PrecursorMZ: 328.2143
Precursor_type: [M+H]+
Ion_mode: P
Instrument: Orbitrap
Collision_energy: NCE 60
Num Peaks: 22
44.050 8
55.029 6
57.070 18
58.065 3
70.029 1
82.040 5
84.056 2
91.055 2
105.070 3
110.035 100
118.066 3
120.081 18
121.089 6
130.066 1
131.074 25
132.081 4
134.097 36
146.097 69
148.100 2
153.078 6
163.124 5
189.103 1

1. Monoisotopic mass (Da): 327.2059
2. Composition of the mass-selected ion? C18H26N5O+
3. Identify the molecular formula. C18H25N5O
4. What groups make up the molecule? aniline nitrogen, urea, benzene ring, pyrazole
5. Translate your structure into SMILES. CN1CCN(C(=O)Nc2cnn(C(C)(C)C)c2)Cc2ccccc21
